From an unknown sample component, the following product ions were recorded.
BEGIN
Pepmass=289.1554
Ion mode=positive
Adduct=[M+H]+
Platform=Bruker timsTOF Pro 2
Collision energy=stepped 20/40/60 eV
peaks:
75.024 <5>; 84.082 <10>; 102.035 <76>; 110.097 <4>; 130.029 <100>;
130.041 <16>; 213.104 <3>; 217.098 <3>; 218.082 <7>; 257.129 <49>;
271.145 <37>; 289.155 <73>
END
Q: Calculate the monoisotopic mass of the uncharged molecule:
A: 288.1474
Q: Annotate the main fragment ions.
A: 271.145 C16H19N2O2+; 257.129 C15H17N2O2+; 218.082 C12H12NO3+; 130.041 C9H6O+; 130.029 C8H4NO+; 102.035 C7H4N+; 84.082 C5H10N+; 75.024 C6H3+
Q: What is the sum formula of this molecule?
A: C16H20N2O3
Q: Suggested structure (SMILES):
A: COCC1CN(C(=O)c2ccc(C#N)cc2)CC(C)(C)O1
Q: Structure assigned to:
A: 4-[6-(methoxymethyl)-2,2-dimethylmorpholine-4-carbonyl]benzonitrile
